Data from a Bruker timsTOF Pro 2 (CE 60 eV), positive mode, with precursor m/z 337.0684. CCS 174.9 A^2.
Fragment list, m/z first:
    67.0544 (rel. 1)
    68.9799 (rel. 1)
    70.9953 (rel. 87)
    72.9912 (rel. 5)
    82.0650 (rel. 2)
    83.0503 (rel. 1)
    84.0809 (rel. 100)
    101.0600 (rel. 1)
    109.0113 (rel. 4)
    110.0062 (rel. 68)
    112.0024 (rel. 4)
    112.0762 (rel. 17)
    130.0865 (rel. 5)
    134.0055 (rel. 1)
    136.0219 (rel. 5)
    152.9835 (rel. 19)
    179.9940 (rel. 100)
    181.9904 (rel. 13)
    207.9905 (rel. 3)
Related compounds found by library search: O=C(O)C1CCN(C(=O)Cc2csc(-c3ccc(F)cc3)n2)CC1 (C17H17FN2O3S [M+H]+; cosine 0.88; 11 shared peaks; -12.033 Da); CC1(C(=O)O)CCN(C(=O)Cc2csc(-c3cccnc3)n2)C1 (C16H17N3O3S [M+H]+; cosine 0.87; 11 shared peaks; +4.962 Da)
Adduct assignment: [M+H]+
Formula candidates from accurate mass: C7H9F5N6O4 (+1.7 ppm), C11H17Cl2F3N2O2 (-2.4 ppm), C15H16N2O3S2 (+2.6 ppm), C8H19ClFN4O3PS (+6.9 ppm); 114 CHNOPSFCl formulas within 10 ppm
Formula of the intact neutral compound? C15H16N2O3S2
Exercise: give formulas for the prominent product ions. 179.9940 C8H6NS2+, 130.0865 C6H12NO2+, 112.0762 C6H10NO+, 110.0062 C5H4NS+, 84.0809 C5H10N+
Key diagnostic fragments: 84.0809 = tetrahydropyridinium (piperidine type)
Name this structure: 1-{2-[2-(thiophen-2-yl)-1,3-thiazol-4-yl]acetyl}piperidine-3-carboxylic acid
Which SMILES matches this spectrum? N1(C(=O)Cc2csc(-c3cccs3)n2)CCCC(C(=O)O)C1
